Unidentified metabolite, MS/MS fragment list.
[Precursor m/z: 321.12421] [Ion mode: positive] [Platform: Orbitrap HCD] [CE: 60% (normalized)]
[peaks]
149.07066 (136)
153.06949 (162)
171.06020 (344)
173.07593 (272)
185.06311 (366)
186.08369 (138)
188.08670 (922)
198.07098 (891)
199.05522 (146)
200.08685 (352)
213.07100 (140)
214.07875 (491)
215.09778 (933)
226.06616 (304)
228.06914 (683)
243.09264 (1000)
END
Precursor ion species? [M+H]+. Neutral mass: 320.1172. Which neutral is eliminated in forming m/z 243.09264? C2H6O3. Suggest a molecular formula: C16H17FN2O4. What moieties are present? ester; alcohol; methoxy; benzene ring; pyrazole; aryl fluoride. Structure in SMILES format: COC(=O)C1C(c2cccc(F)c2)c2c([nH][nH]c2=O)CC1(C)O.
